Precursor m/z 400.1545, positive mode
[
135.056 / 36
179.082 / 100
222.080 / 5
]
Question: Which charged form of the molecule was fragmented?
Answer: [M+H]+
Question: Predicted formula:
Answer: C20H22ClN5O2
Question: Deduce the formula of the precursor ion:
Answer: C20H23ClN5O2+
Question: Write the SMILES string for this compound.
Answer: CC1Cc2c(C(=O)N3CCN(c4ccc(C#N)cc4Cl)CC3)n[nH]c2C(C)O1
Question: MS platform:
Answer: Bruker timsTOF Pro 2
Question: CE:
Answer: 40 eV
Question: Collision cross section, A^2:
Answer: 203.9
